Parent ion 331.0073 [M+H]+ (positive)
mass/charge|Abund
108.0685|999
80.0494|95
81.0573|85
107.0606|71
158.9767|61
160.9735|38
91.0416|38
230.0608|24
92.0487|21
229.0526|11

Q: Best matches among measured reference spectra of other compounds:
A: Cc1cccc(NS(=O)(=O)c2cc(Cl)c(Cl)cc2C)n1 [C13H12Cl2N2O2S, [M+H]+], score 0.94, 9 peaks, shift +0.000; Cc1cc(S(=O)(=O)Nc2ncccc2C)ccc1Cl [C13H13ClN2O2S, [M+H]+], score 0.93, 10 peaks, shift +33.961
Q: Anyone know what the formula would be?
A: C13H12Cl2N2O2S
Q: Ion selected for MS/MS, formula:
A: C13H13Cl2N2O2S+
Q: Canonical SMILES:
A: Cc1cc(Cl)c(Cl)cc1S(=O)(=O)Nc1ncccc1C
Q: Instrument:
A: Bruker timsTOF Pro 2
Q: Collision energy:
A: 40 eV
Q: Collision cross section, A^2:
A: 169.4
